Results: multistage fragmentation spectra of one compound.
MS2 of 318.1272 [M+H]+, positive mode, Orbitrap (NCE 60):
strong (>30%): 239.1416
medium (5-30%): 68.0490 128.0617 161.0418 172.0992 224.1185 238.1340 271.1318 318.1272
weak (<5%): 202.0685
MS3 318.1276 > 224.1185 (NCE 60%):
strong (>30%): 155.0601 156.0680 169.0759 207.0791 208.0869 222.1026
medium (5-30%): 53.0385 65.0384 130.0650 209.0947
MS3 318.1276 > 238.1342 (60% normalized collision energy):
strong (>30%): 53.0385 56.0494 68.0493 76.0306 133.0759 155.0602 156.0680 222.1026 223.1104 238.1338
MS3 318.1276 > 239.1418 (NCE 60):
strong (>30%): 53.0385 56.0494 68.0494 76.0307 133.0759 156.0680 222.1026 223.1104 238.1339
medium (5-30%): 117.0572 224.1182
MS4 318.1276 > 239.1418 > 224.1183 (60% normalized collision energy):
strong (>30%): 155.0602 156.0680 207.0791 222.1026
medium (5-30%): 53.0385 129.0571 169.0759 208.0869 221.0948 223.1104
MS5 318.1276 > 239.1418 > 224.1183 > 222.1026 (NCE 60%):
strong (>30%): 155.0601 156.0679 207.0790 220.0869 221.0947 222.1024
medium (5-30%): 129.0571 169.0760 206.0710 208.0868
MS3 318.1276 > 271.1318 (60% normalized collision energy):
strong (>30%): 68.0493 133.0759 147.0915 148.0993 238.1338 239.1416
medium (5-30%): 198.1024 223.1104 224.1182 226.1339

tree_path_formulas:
C16H20N3O2S+ -(C2H6O2S)-> C14H14N3+
C16H20N3O2S+ -(CH4O2S)-> C15H16N3+
C16H20N3O2S+ -(CH3O2S)-> C15H17N3+ -(CH3)-> C14H14N3+ -(H2)-> C14H12N3+
C16H20N3O2S+ -(CH3S)-> C15H17N3O2+
Question: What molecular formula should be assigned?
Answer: C16H19N3O2S
Question: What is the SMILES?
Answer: CCc1cc(Nc2ccc(S(C)(=O)=O)cc2)nc(C2CC2)n1
